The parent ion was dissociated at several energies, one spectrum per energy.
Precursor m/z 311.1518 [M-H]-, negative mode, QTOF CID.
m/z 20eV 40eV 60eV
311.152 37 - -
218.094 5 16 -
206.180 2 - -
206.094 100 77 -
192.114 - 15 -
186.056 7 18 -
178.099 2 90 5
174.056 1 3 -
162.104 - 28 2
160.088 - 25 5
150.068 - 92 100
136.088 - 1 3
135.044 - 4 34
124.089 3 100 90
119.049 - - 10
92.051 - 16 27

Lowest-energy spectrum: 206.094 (C10H12N3O2-) on top. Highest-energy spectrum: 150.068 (C7H8N3O-) on top.
- Peak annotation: 218.094 C11H12N3O2-; 206.094 C10H12N3O2-; 192.114 C10H14N3O-; 186.056 C11H8NO2-; 178.099 C9H12N3O-; 162.104 C9H12N3-; 160.088 C9H10N3-; 150.068 C7H8N3O-
- MolecularFormula: C17H20N4O2
- Give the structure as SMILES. c1ccc(N2CC(C(=O)Nc3n[nH]c(CC)c3C)CC2=O)cc1
- Assigned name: N-(5-ethyl-4-methyl-1H-pyrazol-3-yl)-5-oxo-1-phenylpyrrolidine-3-carboxamide
